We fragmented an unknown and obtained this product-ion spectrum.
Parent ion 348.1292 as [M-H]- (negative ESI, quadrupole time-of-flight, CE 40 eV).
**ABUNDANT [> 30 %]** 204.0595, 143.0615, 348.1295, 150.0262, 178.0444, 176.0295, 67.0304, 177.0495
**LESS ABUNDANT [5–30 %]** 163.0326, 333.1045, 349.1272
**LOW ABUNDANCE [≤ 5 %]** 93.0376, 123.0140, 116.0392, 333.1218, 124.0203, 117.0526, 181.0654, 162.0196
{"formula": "C19H19N5S", "name": "5,6-dimethyl-N-{1-[3-(1H-pyrazol-1-yl)phenyl]ethyl}thieno[2,3-d]pyrimidin-4-amine", "smiles": "Cc1sc2ncnc(NC(C)c3cccc(-n4cccn4)c3)c2c1C"}
